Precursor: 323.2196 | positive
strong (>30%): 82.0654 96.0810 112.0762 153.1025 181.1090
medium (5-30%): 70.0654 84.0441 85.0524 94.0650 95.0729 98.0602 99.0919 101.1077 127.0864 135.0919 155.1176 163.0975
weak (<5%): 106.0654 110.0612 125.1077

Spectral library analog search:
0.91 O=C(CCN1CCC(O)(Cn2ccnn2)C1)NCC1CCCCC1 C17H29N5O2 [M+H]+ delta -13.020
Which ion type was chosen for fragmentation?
[M+H]+
Formulas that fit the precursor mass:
C12H27FN6O3 (-1.7 ppm), C15H26N6O2 (+1.9 ppm), C17H32F2OS (-5.8 ppm), C19H30O4 (-6.5 ppm), C17H35ClOS (+8.1 ppm); 18 CHNOPSFCl formulas within 10 ppm
Candidate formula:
C15H26N6O2
Can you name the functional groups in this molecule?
amide, alcohol, tertiary amine, piperazine, pyrrolidine
What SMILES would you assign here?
CN1CCN(C(=O)CCN2CCC(O)(Cn3ccnn3)C2)CC1
MS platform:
Bruker timsTOF Pro 2
CE:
40 eV
CCS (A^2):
179.8
